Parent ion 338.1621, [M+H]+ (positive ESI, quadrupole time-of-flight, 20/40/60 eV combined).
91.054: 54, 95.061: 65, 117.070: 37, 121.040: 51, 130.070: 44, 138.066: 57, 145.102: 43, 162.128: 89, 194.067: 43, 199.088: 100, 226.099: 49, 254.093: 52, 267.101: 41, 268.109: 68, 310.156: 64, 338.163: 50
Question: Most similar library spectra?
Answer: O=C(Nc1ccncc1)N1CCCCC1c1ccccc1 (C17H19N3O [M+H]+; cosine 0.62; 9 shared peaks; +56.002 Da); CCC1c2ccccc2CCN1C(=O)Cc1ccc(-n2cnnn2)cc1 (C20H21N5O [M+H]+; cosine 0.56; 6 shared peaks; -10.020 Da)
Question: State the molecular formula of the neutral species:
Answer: C18H19N5O2
Question: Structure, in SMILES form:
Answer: Cc1cn2nnc(C(=O)NC3(c4ccccc4)CC3(C)C)c2c(=O)[nH]1
